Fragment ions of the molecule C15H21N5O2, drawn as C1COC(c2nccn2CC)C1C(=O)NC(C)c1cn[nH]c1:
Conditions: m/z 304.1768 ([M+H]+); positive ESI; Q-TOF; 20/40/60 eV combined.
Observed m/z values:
82.0530 <2> [C4H6N2+]
95.0609 <30> [C5H7N2+]
97.0765 <3> [C5H9N2+]
119.0610 <3> [C7H7N2+]
121.0768 <14> [C7H9N2+]
123.0563 <2> [C6H7N2O+]
125.0720 <6> [C6H9N2O+]
135.0924 <3> [C8H11N2+]
136.1001 <5> [C8H12N2+]
137.1081 <9> [C8H13N2+]
149.1083 <8> [C9H13N2+]
167.1187 <40> [C9H15N2O+]
175.0871 <2> [C10H11N2O+]
192.1139 <2> [C10H14N3O+]
193.0980 <47> [C10H13N2O2+]
210.1246 <100> [C10H16N3O2+]
304.1772 <47> [C15H22N5O2+]
Collision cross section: 175.1
